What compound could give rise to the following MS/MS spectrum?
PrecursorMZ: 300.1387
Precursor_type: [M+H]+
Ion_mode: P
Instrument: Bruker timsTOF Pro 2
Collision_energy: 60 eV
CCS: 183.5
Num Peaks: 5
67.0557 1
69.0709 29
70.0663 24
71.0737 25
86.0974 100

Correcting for [M+H]+, the parent compound comes out at 300.1387 - 1.0073 = 299.1314 Da.
How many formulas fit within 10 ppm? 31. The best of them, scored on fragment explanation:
C21H17NO +1.4 ppm, 100%
C13H21N3O3S +3.5 ppm, 100%
C16H17F4N +5.7 ppm, 100%
C14H14FN7 +6.5 ppm, 100%
C10H17N7O4 -9.3 ppm, 100%
Fragment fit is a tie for C13H21N3O3S and C21H17NO. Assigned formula C13H21N3O3S (+3.5 ppm, RDBE 5).
Going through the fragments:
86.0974 C5H12N+, loss of C8H10N2O3S
71.0737 C4H9N+, loss of C9H13N2O3S
70.0663 C4H8N+, loss of C9H14N2O3S
69.0709 C5H9+, loss of C8H13N3O3S
Cleavage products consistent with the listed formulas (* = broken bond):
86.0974 *C(N)C(C)(C)C
69.0709 *C(*)C(C)(C)C
Our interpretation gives (2S)-2-amino-3,3-dimethyl-N-(3-methyl-5-sulfamoylphenyl)butanamide (C13H21N3O3S): Cc1cc(NC(=O)C(N)C(C)(C)C)cc(S(N)(=O)=O)c1
